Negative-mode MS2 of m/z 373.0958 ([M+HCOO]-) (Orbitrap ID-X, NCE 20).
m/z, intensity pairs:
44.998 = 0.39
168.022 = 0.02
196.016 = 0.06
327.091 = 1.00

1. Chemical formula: C18H17ClN2O2
2. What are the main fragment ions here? 327.091 C18H16ClN2O2-, 196.016 C9H7ClNO2-
3. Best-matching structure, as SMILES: Cn1cc(C(O)CNC(=O)c2cccc(Cl)c2)c2ccccc21
